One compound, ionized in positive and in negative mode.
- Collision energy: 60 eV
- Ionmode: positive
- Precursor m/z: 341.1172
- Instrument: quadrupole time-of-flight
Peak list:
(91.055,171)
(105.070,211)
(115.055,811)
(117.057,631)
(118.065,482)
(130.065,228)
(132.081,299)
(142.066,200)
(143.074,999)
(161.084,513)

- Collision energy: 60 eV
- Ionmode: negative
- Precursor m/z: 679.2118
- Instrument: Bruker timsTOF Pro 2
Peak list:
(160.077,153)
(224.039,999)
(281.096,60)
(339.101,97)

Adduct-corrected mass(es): 340.1099 from 341.1172 as [M+H]+; 340.1095 from 679.2118 as [2M-H]-.
Formula: C15H20N2O5S
Fragments: from the [M+H]+ precursor, 161.084 C10H11NO+, 143.074 C10H9N+, 118.065 C8H8N+, 117.057 C8H7N+, 115.055 C9H7+
Name: 2-(N-propyl-2-oxo-2,3,4,5-tetrahydro-1H-1-benzazepine-7-sulfonamido)acetic acid
Smiles: CCCN(CC(=O)O)S(=O)(=O)c1ccc2c(c1)CCCC(=O)N2
